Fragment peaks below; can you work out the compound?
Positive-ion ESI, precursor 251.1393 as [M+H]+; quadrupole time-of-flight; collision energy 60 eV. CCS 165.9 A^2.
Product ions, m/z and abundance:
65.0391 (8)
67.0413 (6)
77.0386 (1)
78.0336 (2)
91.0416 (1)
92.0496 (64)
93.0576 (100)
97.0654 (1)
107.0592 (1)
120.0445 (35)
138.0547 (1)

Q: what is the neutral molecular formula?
C13H18N2O3
Which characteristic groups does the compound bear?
amide; alcohol; pyridine
Any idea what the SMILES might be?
CC1OCCC1(O)CNC(=O)Cc1cccnc1
